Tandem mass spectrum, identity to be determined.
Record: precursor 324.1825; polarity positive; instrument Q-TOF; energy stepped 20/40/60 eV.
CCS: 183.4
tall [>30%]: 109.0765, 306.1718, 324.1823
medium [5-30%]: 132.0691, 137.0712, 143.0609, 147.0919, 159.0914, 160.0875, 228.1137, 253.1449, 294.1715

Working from [M+H]+: M = 324.1825 - 1.0073 = 323.1752 Da.
With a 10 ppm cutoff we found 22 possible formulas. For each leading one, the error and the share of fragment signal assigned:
C18H21N5O +1.9 ppm, 100%
C16H26N3O2P -3.2 ppm, 96%
C17H26ClN3O -3.8 ppm, 90%
Fragments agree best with C18H21N5O, which has 11 rings plus double bonds and a +1.9 ppm error.
Given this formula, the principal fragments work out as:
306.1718 C18H20N5+, loss of water (H2O)
294.1715 C17H20N5+, loss of formaldehyde (CH2O)
228.1137 C13H14N3O+, loss of C5H8N2
160.0875 C9H10N3+, loss of C9H12N2O
147.0919 C9H11N2+, loss of C9H11N3O
143.0609 C9H7N2+, loss of C9H15N3O
137.0712 C7H9N2O+, loss of C11H13N3
132.0691 C8H8N2+, loss of C10H14N3O
109.0765 C6H9N2+, loss of C12H13N3O
These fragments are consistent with N-[(2R,3S)-2-(1,5-dimethyl-1H-pyrazol-4-yl)oxolan-3-yl]-8-methylquinazolin-4-amine, C18H21N5O (Cc1cccc2c(NC3CCOC3c3cnn(C)c3C)ncnc12).
